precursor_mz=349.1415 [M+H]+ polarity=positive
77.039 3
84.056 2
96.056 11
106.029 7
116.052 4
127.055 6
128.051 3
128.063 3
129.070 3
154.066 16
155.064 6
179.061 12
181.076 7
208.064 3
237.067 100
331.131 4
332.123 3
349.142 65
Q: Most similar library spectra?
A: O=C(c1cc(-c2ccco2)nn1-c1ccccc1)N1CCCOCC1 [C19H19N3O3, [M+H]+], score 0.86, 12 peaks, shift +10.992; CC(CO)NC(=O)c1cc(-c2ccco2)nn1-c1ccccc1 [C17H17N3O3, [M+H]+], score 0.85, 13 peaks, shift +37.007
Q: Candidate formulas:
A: C11H22F2N2O8 (-0.6 ppm), C18H16N6O2 (+2.2 ppm), C17H21ClN4O2 (-3.1 ppm), C9H19F3N6O5 (-7.7 ppm); 84 CHNOPSFCl formulas within 10 ppm
Q: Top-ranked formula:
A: C18H16N6O2
Q: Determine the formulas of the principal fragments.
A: 331.131 C18H15N6O+; 237.067 C14H9N2O2+; 181.076 C12H9N2+; 179.061 C12H7N2+; 96.056 C4H6N3+
Q: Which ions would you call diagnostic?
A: 77.039 = phenyl
Q: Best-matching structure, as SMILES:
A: Cn1cnnc1CNC(=O)c1cc(-c2ccco2)nn1-c1ccccc1
Q: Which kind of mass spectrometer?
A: Bruker timsTOF Pro 2
Q: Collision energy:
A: stepped 20/40/60 eV
Q: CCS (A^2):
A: 190.7
